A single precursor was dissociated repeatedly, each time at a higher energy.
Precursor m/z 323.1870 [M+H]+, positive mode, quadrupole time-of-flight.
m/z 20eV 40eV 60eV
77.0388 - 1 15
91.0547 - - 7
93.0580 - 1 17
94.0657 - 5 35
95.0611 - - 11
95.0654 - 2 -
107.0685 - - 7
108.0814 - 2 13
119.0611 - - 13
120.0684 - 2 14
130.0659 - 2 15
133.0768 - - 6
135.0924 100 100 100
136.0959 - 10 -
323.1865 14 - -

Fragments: 135.0924 C8H11N2+, 130.0659 C9H8N+, 120.0684 C7H8N2+, 119.0611 C7H7N2+, 108.0814 C7H10N+, 95.0611 C5H7N2+, 94.0657 C6H8N+, 93.0580 C6H7N+
Formula: C19H22N4O
Smiles: Cn1ncc2c1CCCC2NC(=O)CCc1c[nH]c2ccccc12
